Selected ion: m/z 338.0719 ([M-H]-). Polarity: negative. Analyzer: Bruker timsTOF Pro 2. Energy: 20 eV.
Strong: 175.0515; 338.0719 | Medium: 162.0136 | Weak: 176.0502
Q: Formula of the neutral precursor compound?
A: C16H13N5O2S
Q: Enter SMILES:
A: Cc1ccc(C(N)=O)cc1NC(=O)c1csc(-c2cnccn2)n1
Q: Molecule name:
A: N-(5-carbamoyl-2-methylphenyl)-2-(pyrazin-2-yl)-1,3-thiazole-4-carboxamide
